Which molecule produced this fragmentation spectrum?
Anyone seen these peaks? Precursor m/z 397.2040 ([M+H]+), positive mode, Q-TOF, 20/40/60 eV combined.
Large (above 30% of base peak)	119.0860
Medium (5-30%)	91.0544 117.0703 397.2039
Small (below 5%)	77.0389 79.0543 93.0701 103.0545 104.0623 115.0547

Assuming [M+H]+, what neutral mass results? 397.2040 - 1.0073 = 396.1967 Da.
formula_candidates=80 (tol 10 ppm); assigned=C22H25FN4O2; error=+1.4 ppm; rdbe=12
Consistent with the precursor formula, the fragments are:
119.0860 C9H11+, loss of C13H15FN4O2
117.0703 C9H9+, loss of C13H17FN4O2
91.0544 C7H7+, loss of C15H19FN4O2; benzyl/tropylium
Product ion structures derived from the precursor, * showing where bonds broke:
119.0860 *Cc1ccc(CC)cc1
117.0703 *Cc1ccc(CC)cc1
Identified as n1nn(Cc2ccc(CC)cc2)c(C)c1C(=O)NCCc1ccc(F)c(OC)c1 (molecular formula C22H25FN4O2).
